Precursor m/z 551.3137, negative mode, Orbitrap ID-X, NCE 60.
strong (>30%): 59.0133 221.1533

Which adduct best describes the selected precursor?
[M+Cl]-
Suggest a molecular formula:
C31H48O6
Translate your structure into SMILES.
CC(=O)OC1CC2(C)C(CC(O)C3C4(C)CCC(O)C(C)C4CCC32C)C1=C(CCC=C(C)C)C(=O)O
What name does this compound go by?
fusidic acid
Documented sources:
Escherichia coli
